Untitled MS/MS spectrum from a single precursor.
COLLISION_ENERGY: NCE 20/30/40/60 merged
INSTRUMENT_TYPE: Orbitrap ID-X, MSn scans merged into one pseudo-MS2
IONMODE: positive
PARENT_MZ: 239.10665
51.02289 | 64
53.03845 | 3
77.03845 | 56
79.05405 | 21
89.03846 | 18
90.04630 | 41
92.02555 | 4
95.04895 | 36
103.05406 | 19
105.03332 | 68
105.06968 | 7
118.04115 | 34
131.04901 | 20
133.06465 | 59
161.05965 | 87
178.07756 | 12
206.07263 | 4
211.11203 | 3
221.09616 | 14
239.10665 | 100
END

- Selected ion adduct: [M+H]+
- Give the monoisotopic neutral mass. 238.0994
- Ion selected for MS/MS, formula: C16H15O2+
- Which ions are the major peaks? 161.05965 C10H9O2+; 133.06465 C9H9O+; 118.04115 C8H6O+; 105.03332 C7H5O+; 95.04895 C6H7O+; 90.04630 C7H6+; 79.05405 C6H7+; 77.03845 C6H5+
- Suggest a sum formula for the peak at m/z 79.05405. C6H7+
- What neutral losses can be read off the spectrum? C6H6 (benzene) to 161.05965
- Which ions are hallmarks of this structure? 105.03332 = benzoyl, 77.03845 = phenyl
- Composition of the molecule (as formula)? C16H14O2
- double_bond_equivalents: 10
- Structural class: Linear 1,3-diarylpropanoids
- NP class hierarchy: Shikimates and Phenylpropanoids > Flavonoids > Chalcones
- Detected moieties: ketone; methoxy; benzene ring
- Common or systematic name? 4-Methoxychalcone
- Give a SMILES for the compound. COc1ccc(C=CC(=O)c2ccccc2)cc1
